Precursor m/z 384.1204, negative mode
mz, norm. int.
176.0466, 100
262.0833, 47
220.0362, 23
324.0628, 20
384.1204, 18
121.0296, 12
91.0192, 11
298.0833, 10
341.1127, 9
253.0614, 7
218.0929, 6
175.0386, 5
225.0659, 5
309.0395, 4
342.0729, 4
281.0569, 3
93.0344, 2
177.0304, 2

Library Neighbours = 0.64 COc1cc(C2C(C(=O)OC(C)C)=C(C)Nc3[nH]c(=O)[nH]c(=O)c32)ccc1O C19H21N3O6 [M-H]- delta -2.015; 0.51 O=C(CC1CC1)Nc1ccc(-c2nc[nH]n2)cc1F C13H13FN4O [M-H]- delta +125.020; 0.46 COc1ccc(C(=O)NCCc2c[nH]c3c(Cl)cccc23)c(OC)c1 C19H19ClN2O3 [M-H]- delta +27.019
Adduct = [M-H]-
Candidate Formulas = C9H23ClF3N7O2S (+0.6 ppm), C19H19N3O6 (+0.8 ppm), C13H25Cl2N5O4 (-1.8 ppm), C18H20N5O3P (-7.0 ppm), C16H29Cl2NO3S (+8.2 ppm); 121 CHNOPSFCl formulas within 10 ppm
Formula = C19H19N3O6
Groups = ester, benzene ring, pyrimidine
Smiles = CC1=C(C(=O)OC(C)C)C(c2ccc3c(c2)OCO3)c2c([nH]c(=O)[nH]c2=O)N1
Name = propan-2-yl 5-(1,3-dioxaindan-5-yl)-7-methyl-2,4-dioxo-1H,2H,3H,4H,5H,8H-pyrido[2,3-d]pyrimidine-6-carboxylate
Instrument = Bruker timsTOF Pro 2
Collision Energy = 40 eV
Ccs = 189.4
